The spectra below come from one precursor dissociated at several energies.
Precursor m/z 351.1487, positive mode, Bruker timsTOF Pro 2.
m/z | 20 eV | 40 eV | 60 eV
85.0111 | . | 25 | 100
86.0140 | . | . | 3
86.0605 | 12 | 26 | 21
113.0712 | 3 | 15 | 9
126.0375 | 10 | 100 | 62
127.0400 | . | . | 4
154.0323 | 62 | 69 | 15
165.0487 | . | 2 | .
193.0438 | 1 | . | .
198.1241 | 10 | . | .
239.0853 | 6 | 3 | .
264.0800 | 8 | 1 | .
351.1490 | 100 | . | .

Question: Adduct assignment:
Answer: [M+H]+
Question: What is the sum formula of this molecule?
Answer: C16H22N4O3S
Question: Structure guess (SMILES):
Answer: C(=O)(Cc1nc(C)sc1C)N1CCOCC1c1nnc(C(C)C)o1
Question: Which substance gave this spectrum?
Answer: 2-(2,5-dimethyl-1,3-thiazol-4-yl)-1-{3-[5-(propan-2-yl)-1,3,4-oxadiazol-2-yl]morpholin-4-yl}ethan-1-one
